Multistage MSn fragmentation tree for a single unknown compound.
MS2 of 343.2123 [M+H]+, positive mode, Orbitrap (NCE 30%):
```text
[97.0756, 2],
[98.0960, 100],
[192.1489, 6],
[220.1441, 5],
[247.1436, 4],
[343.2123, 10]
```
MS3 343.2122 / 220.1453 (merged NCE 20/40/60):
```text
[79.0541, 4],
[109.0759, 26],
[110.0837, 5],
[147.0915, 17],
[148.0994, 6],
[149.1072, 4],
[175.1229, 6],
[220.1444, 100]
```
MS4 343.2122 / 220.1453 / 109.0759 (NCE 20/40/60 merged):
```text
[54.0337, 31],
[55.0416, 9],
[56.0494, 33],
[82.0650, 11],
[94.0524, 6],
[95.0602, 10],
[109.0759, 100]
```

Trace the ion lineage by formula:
C19H27N4O2+, minus C7H9NO gives C12H18N3O+, minus C6H9NO gives C6H9N2+
Question: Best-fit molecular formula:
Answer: C19H26N4O2
Question: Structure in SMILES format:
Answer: CCc1nccn1CC1CCN(C(=O)Nc2ccccc2OC)CC1
